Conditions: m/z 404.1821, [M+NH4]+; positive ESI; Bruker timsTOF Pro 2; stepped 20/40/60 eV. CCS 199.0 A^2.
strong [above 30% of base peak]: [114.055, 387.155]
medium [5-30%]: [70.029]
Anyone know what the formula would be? C20H22N2O6. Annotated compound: 5-(morpholine-4-carbonyloxy)naphthalen-1-yl morpholine-4-carboxylate. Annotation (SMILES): O=C(Oc1cccc2c(OC(=O)N3CCOCC3)cccc12)N1CCOCC1.
